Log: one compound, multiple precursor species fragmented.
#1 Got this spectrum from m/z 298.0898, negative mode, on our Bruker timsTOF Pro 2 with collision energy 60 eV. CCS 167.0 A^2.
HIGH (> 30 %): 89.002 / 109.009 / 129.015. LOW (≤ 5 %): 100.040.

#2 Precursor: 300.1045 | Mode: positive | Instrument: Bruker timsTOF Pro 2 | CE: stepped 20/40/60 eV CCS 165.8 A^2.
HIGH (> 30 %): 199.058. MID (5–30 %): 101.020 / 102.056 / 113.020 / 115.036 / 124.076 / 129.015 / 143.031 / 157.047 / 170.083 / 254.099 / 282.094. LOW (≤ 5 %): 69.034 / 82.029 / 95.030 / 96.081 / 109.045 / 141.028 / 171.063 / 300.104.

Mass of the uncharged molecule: 299.0971 from 298.0898 as [M-H]-; 299.0972 from 300.1045 as [M+H]+.
State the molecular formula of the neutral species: C14H15F2NO4. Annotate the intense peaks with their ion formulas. from the [M-H]- precursor, 129.015 C6H3F2O-; 100.040 C4H6NO2-; 89.002 C6HO-. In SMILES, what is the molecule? C1CC1(NC(=O)CCCOc1ccc(F)cc1F)C(=O)O.
